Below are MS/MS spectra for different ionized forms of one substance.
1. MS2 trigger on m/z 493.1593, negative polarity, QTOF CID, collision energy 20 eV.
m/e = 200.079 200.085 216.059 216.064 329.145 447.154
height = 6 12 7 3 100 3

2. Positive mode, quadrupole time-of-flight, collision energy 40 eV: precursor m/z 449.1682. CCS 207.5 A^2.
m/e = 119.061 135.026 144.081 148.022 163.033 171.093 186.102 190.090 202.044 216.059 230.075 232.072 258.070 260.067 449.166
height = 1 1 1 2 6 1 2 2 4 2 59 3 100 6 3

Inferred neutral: 448.1611 from 493.1593 as [M+HCOO]-, 448.1609 from 449.1682 as [M+H]+
1. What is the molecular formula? C21H28N4O3S2
2. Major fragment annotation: from the [M+HCOO]- precursor, 329.145 C17H21N4OS-, 216.059 C11H10N3S-
3. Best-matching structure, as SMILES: CC(C)CN(C(=O)CSc1nc(C2CC2)n(-c2ccccc2)n1)C1CCS(=O)(=O)C1
